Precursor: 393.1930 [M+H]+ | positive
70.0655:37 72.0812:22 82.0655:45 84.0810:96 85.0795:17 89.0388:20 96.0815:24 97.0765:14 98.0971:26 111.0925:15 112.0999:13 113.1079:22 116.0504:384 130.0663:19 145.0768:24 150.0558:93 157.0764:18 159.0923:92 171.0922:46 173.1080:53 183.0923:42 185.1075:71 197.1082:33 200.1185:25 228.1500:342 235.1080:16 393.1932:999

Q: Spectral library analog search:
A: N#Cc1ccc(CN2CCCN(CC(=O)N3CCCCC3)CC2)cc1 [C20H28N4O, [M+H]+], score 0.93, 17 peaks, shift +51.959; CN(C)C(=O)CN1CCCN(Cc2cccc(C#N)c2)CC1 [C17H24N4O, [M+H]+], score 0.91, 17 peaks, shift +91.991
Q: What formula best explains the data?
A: C22H24N4O3
Q: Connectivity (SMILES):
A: N#Cc1ccc(CN2CCCN(CC(=O)Nc3ccc4c(c3)OCO4)CC2)cc1
Q: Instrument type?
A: Bruker timsTOF Pro 2
Q: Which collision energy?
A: stepped 20/40/60 eV
Q: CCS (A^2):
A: 194.4
